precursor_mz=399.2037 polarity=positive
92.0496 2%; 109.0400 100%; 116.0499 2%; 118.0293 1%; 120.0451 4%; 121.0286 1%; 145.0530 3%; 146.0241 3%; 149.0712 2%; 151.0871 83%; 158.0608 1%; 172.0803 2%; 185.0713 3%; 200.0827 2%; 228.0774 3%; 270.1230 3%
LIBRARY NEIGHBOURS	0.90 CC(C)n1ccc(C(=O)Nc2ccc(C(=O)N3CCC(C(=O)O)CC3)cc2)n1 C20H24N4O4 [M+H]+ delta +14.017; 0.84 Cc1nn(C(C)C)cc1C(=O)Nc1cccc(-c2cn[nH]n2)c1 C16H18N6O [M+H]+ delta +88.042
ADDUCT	[M+H]+
CANDIDATE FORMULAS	C21H26N4O4 (+2.6 ppm), C16H27ClN8O2 (+4.7 ppm), C19H31F4O2P (-8.4 ppm); 89 CHNOPSFCl formulas within 10 ppm
FORMULA	C21H26N4O4
SMILES	N1(C(=O)c2cccc(NC(=O)c3cn(C(C)C)nc3C)c2)CCCCC1C(=O)O
INSTRUMENT	Bruker timsTOF Pro 2
COLLISION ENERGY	60 eV
CCS	199.4
